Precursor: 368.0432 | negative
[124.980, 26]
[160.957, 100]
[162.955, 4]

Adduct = [M-H]-
Neutral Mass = 369.0510
Candidate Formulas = C15H16Cl2F3NO2 (-1.5 ppm), C9H21FNO7PS2 (+6.4 ppm), C10H14F2N5O4PS (+8.8 ppm); 149 CHNOPSFCl formulas within 10 ppm
Formula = C15H16Cl2F3NO2
Groups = amide, benzene ring, trifluoromethyl, aryl chloride
Smiles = O=C(COc1cc(Cl)ccc1Cl)NC1CCCC(C(F)(F)F)C1
Name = 2-(2,5-dichlorophenoxy)-N-[3-(trifluoromethyl)cyclohexyl]acetamide
Instrument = Bruker timsTOF Pro 2
Collision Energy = 60 eV
Ccs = 180.1
